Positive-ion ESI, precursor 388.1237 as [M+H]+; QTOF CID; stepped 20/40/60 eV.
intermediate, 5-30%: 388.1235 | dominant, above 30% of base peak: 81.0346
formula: C21H17N5OS
smiles: c1(C#N)cc(CSc2nnc(-c3ccccn3)n2Cc2ccco2)ccc1C
